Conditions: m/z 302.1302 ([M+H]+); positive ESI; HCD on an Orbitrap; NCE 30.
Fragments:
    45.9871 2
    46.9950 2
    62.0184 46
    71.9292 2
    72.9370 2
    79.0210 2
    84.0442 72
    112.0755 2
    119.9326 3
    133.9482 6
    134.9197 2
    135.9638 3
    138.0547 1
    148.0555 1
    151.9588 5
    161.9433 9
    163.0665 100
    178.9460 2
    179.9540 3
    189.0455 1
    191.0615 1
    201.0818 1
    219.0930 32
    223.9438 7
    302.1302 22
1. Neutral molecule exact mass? 301.1227
2. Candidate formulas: C17H20NO2P (-0.8 ppm), C16H16FN3O2 (+0.9 ppm), C9H24N3O4PS (+1.4 ppm); 17 CHNOPSFCl formulas within 5 ppm
3. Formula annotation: C16H16FN3O2
4. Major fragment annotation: 219.0930 C12H12FN2O+, 163.0665 C9H8FN2+, 84.0442 C4H6NO+
5. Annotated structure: CC(C(=O)Nc1cnc2c(F)cccc2c1)C1CCC(=O)N1
